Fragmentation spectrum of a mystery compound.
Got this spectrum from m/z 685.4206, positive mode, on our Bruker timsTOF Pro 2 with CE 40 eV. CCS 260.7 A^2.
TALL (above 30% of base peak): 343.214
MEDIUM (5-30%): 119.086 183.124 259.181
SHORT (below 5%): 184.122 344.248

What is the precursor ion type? [2M+H]+. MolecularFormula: C19H26N4O2. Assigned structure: Cc1nc(CN2CCN(C(=O)CC(C)(C)c3ccccc3)CC2)no1.
